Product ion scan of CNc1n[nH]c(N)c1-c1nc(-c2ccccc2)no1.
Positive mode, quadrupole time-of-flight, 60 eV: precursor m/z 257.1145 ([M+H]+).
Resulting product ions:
"mass","Abund","annotation"
"67.0304","24","C3H3N2+"
"68.0144","60",""
"72.0565","18",""
"77.0396","55","C6H5+"
"81.0459","76","C4H5N2+"
"82.0293","34",""
"83.0484","14",""
"84.0326","59",""
"92.0503","10",""
"94.0405","23","C4H4N3+"
"97.0398","11",""
"108.0197","11",""
"109.0511","19","C4H5N4+"
"110.0352","14",""
"111.0670","31","C4H7N4+"
"120.0195","13",""
"124.0388","99",""
"125.0471","27",""
"137.0461","100",""
"139.0619","54",""
